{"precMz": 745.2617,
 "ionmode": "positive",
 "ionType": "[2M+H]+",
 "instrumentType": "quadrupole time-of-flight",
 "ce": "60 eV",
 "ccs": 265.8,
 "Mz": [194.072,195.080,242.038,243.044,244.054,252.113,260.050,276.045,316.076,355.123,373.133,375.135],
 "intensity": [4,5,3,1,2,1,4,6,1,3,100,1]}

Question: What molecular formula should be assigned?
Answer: C18H20N4O3S
Question: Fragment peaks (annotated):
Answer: 373.133 C18H21N4O3S+, 194.072 C12H8N3+
Question: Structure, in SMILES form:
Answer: CC1CN(S(=O)(=O)c2cccc(-c3cn4cccnc4n3)c2)CC(C)O1
